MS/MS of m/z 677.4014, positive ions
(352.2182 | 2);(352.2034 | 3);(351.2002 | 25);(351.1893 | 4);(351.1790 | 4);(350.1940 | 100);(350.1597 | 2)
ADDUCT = [2M+Na]+
FORMULA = C18H25N5O
PRECURSOR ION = C36H50N10NaO2+
INSTRUMENT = Bruker timsTOF Pro 2
COLLISION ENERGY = 20 eV
CCS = 283.3
